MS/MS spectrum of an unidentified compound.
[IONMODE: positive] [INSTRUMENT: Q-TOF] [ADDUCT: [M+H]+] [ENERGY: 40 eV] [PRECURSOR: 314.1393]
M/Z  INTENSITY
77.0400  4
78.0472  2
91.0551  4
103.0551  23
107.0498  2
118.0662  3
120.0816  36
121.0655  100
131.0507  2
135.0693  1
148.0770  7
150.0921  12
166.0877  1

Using [M+H]+, the arithmetic 314.1393 - 1.0073 gives 313.1320 Da for M.
My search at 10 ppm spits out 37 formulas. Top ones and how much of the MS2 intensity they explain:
C11H19N7O2S -0.2 ppm, 100%
C15H20FNO5 -1.7 ppm, 100%
C18H19NO4 +2.0 ppm, 100%
C13H20ClN5O2 +4.7 ppm, 100%
C12H20N5O3P +5.3 ppm, 100%
Rather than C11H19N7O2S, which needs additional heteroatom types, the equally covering C18H19NO4 is selected (+2.0 ppm, RDBE 10).
Fragment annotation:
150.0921 C9H12NO+, loss of C9H8O3
148.0770 C9H10NO+, loss of C9H10O3
121.0655 C8H9O+, loss of C10H11NO3; methoxybenzyl
120.0816 C8H10N+, loss of C10H10O4
103.0551 C8H7+, loss of C10H13NO4
Cleaved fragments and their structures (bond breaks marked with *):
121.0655 *Cc1ccc(OC)cc1
120.0816 *NCC(*)c1ccccc1
103.0551 *CC(*)c1ccccc1
Pretty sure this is COc1ccc(CC(=O)NCC(C(=O)O)c2ccccc2)cc1 - formula checks out as C18H19NO4.
